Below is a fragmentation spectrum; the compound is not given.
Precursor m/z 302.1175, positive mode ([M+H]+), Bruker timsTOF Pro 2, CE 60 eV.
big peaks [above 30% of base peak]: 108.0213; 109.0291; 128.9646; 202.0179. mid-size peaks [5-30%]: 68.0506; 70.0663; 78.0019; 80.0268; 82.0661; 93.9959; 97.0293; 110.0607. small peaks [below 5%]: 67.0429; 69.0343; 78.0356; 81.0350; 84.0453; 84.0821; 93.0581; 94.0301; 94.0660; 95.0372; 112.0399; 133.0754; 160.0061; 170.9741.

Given [M+H]+, one obtains M = 302.1175 - 1.0073 = 301.1102 Da.
10 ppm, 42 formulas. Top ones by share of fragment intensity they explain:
C10H13F2N7O2 +1.1 ppm, 88%
C12H19N3O4S +2.0 ppm, 100%
C10H21F2N3OS2 +2.7 ppm, 93%
Given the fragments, C12H19N3O4S is the most plausible formula (+2.0 ppm; RDBE 5).
Breaking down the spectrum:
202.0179 C7H8NO4S+, loss of C5H12N2
110.0607 C6H8NO+, loss of C6H12N2O3S
109.0291 C6H5O2+, loss of C6H15N3O2S
95.0372 C5H5NO+, loss of C7H15N2O3S
93.9959 CH4NO2S+, loss of C11H16N2O2
82.0661 C5H8N+, loss of C7H12N2O4S
78.0019 CH4NOS+, loss of C11H16N2O3
70.0663 C4H8N+, loss of C8H12N2O4S; pyrrolinium (proline/pyrrolidine immonium)
68.0506 C4H6N+, loss of C8H14N2O4S
Give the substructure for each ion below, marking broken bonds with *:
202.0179 *C(=O)c1cc(S(=O)(=O)NC)oc1C
109.0291 *C(=O)c1cc(*)oc1C
93.9959 *S(=O)(=O)NC
70.0663 *C1CCNC1
Result: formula C12H19N3O4S, SMILES CNS(=O)(=O)c1cc(C(=O)N(C)C2CCNC2)c(C)o1
